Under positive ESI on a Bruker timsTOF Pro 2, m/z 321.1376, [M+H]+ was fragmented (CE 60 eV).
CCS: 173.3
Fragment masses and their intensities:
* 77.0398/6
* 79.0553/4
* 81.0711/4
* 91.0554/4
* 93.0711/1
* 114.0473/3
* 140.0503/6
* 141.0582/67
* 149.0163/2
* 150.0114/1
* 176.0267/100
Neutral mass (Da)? 320.1292. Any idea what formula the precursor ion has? C17H22ClN2O2+. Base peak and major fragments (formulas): 176.0267 C10H7ClN+, 141.0582 C10H7N+, 140.0503 C10H6N+, 91.0554 C7H7+, 77.0398 C6H5+. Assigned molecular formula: C17H21ClN2O2. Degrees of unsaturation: 8. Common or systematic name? 2-(4-{[(6-chloroquinolin-8-yl)methyl]amino}oxan-4-yl)ethan-1-ol. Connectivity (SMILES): OCCC1(NCc2cc(Cl)cc3cccnc23)CCOCC1.
